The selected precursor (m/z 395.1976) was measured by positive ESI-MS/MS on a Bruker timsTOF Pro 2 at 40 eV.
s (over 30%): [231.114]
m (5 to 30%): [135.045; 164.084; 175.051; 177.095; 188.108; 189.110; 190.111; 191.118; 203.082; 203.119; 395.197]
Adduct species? [M+H]+
What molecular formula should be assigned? C23H26N2O4
What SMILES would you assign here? CCN1C(=O)CCc2cc(NC(=O)COc3cccc4c3OC(C)(C)C4)ccc21
What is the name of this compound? 2-[(2,2-dimethyl-2,3-dihydro-1-benzofuran-7-yl)oxy]-N-(1-ethyl-2-oxo-1,2,3,4-tetrahydroquinolin-6-yl)acetamide
